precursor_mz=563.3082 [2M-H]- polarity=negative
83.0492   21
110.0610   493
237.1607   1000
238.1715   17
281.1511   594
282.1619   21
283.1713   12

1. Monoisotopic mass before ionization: 282.1580
2. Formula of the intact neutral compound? C14H22N2O4
3. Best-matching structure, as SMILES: CC(C)(C)C(=O)N1CCN(C(=O)C2(C(=O)O)CC2)CC1
4. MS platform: Bruker timsTOF Pro 2
5. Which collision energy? 40 eV
6. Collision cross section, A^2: 235.1
